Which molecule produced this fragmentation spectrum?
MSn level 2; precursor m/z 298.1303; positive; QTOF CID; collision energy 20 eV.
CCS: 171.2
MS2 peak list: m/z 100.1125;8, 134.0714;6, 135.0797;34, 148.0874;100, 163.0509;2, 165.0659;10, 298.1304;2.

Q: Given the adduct [M+H]+, what is the neutral mass? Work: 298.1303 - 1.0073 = 297.1230 Da.
26 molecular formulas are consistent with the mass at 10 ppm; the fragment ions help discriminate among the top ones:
C15H15N5O2 +1.5 ppm, 100%
C12H16FN5O3 -2.3 ppm, 100%
C13H20N3O3P -4.1 ppm, 100%
C10H16ClN9 +4.4 ppm, 100%
NOTE: C15H15N5O2 and C10H16ClN9 tie on coverage -> reporting C15H15N5O2 (+1.5 ppm, RDBE 11)
Product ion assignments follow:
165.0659 C8H9N2O2+, loss of C7H7N3
148.0874 C8H10N3+, loss of C7H6N2O2
134.0714 C7H8N3+, loss of C8H8N2O2
Cleavage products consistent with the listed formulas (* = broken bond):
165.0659 *Cc1nnc(-c2occc2C)o1
148.0874 *CN1CCc2cncnc2C1
134.0714 *N1CCc2cncnc2C1
ID: n1nc(-c2occc2C)oc1CN1CCc2cncnc2C1  FORMULA: C15H15N5O2
